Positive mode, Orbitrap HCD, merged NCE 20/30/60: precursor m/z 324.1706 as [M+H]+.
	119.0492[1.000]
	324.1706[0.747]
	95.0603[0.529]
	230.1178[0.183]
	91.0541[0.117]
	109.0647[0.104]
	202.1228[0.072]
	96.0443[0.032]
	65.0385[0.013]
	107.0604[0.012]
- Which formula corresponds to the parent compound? C19H21N3O2
- Top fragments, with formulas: 230.1178 C14H16NO2+, 202.1228 C13H16NO+, 119.0492 C8H7O+, 95.0603 C5H7N2+, 91.0541 C7H7+
- Which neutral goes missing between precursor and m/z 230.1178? C5H6N2
- Functional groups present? amide; benzene ring; pyridine; piperidine
- Structure, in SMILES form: c1(C)ccc(C(=O)N2CCCC(C(=O)Nc3ccncc3)C2)cc1
- Compound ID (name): 1-(4-methylbenzoyl)-N-(pyridin-4-yl)piperidine-3-carboxamide
